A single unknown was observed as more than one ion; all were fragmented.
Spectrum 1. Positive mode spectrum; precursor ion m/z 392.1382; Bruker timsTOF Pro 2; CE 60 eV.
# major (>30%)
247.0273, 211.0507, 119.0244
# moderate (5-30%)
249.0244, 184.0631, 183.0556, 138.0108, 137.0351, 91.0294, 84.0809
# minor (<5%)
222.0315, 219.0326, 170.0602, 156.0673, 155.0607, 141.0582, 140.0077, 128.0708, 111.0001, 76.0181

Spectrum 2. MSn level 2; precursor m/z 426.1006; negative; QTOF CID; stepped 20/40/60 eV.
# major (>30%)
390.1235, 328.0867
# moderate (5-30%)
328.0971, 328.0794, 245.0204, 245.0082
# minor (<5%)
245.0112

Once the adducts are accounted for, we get 391.1309 from 392.1382 as [M+H]+; 391.1312 from 426.1006 as [M+Cl]-.
- Empirical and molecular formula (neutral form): C19H22ClN3O4
- Annotated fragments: from the [M+H]+ precursor, 247.0273 C12H8ClN2O2+, 211.0507 C12H7N2O2+, 119.0244 C6H3N2O+, 91.0294 C5H3N2+, 84.0809 C5H10N+
- Compound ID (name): N-[2-(2-chlorophenoxy)pyridin-4-yl]-3-(2-hydroxyethoxy)piperidine-1-carboxamide
- SMILES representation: O=C(Nc1ccnc(Oc2ccccc2Cl)c1)N1CCCC(OCCO)C1
